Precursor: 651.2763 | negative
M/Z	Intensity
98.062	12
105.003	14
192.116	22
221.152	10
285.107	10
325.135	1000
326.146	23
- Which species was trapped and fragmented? [2M-H]-
- Formula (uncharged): C14H22N4O3S
- Best-matching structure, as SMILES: CN1C(=O)CCC(CNS(=O)(=O)C2CC2)C1c1cnn(C)c1
- MS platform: Bruker timsTOF Pro 2
- Energy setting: stepped 20/40/60 eV
- Collision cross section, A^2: 240.8
